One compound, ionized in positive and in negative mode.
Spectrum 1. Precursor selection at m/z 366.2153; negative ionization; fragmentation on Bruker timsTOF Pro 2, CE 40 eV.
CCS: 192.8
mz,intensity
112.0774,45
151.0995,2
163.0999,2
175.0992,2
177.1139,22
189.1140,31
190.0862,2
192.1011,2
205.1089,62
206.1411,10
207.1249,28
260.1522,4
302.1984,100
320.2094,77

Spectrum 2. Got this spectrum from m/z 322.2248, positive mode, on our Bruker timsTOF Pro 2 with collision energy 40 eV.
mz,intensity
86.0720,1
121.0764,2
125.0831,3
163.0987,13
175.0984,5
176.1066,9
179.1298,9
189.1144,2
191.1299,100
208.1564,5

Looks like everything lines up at 321.2171 from 366.2153 as [M+HCOO]-, 321.2175 from 322.2248 as [M+H]+ neutral.
Q: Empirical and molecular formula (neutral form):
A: C16H27N5O2
Q: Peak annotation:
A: from the [M+HCOO]- precursor, 320.2094 C16H26N5O2-, 302.1984 C16H24N5O-, 205.1089 C10H13N4O-, 189.1140 C10H13N4-, 112.0774 C6H10NO-
Q: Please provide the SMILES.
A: CC1CC(C(=O)NCC2CC(c3nnc(N(C)C)[nH]3)CC2O)C1
